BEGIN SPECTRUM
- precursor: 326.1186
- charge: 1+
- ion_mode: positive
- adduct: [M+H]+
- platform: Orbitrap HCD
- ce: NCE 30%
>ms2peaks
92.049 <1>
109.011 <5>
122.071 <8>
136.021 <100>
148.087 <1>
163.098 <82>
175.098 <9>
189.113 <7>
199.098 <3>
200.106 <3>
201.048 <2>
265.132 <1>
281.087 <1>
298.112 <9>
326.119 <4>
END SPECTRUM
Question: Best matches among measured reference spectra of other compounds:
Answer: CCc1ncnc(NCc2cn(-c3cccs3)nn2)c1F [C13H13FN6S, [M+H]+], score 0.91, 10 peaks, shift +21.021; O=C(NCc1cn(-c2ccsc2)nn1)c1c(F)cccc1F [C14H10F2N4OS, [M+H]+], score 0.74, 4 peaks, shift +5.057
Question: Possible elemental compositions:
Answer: C11H17F6NO3 (+0.2 ppm), C17H18F3NS (+0.4 ppm), C13H24ClNO4S (-0.4 ppm), C15H15N7S (+1.1 ppm), C10H19N3O9 (-2.5 ppm); 28 CHNOPSFCl formulas within 5 ppm
Question: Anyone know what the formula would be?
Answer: C15H15N7S
Question: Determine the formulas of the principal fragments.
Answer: 175.098 C9H11N4+, 163.098 C8H11N4+
Question: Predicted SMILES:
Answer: c12cc(C)nn1c(NCc1cn(-c3cccs3)nn1)cc(C)n2
